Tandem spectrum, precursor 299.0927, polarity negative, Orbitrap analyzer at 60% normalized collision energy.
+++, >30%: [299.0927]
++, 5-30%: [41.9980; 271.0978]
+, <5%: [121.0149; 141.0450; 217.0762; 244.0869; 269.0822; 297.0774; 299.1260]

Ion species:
[M-H]-
Suggest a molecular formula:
C18H12N4O
Anything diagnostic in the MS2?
41.9980 = cyanate
What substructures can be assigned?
benzene ring, pyrimidine
Enter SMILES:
O=c1ncnc2[nH]c(-c3ccccc3)c(-c3ccccc3)nc1-2
Name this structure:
6,7-diphenylpteridin-4-ol
